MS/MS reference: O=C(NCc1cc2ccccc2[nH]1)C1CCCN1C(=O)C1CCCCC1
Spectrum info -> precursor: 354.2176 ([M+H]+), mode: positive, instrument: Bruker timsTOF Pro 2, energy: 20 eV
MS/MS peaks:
130.066,100(C9H8N+) 208.134,17(C12H18NO2+) 180.139,8(C11H18NO+) 225.160,3(C12H21N2O2+)
CCS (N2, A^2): 186.1
